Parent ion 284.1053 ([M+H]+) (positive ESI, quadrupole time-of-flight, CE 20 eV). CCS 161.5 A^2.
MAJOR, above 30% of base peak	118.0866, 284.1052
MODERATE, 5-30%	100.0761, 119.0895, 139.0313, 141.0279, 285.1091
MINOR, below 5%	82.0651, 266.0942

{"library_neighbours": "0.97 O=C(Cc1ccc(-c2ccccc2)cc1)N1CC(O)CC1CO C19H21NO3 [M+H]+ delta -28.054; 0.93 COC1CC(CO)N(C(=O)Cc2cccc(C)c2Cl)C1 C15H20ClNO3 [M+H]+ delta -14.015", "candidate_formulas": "C14H18ClNO3 (+1.8 ppm), C12H14FN3O4 (+4.2 ppm), C15H13N3O3 (+8.2 ppm); 28 CHNOPSFCl formulas within 10 ppm", "formula": "C14H18ClNO3", "precursor_ion": "C14H19ClNO3+", "fragments": "266.0942 C14H17ClNO2+, 139.0313 C8H8Cl+, 118.0866 C5H12NO2+, 100.0761 C5H10NO+", "rdbe": "6", "groups": "amide; alcohol; benzene ring; pyrrolidine; aryl chloride", "smiles": "Cc1cccc(CC(=O)N2CC(O)CC2CO)c1Cl"}
